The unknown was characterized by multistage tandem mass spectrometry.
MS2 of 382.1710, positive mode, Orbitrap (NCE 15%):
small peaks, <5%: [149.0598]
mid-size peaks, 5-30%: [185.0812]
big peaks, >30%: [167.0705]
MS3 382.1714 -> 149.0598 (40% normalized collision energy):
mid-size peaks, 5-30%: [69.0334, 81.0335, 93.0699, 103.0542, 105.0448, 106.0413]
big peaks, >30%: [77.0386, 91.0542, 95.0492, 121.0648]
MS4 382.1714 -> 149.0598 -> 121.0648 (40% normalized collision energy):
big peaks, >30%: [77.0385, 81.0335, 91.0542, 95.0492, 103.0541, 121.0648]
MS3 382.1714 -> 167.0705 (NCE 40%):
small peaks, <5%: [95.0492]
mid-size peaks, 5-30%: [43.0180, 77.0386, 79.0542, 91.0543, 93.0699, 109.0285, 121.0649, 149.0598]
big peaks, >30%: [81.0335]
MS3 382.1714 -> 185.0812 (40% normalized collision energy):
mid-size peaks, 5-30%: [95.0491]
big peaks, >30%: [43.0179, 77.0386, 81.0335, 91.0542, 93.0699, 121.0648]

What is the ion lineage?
C15H28NO10+ -(C6H19NO8)-> C9H9O2+ -(CO)-> C8H9O+
C15H28NO10+ -(C6H17NO7)-> C9H11O3+
C15H28NO10+ -(C6H15NO6)-> C9H13O4+
What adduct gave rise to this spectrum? [M+NH4]+
Predicted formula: C15H24O10
Putative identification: Harpagide
2D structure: CC1(O)CC(O)C2(O)C=COC(OC3OC(CO)C(O)C(O)C3O)C12
Reported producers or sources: Scrophularia ningpoensis, Harpagophytum procumbens, Ajuga reptans, Ajuga decumbens and others
